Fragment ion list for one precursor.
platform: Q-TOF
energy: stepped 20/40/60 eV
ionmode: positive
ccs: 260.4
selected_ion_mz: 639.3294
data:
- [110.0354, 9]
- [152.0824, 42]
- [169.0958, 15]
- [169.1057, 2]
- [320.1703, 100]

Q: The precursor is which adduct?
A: [2M+H]+
Q: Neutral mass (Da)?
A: 319.1620
Q: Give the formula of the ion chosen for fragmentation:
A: C26H41F6N10O2+
Q: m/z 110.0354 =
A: C4H4N3O+
Q: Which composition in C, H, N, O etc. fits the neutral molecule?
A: C13H20F3N5O
Q: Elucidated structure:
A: CCCn1cc(NC(=O)N2CCN(CC(F)(F)F)CC2)cn1
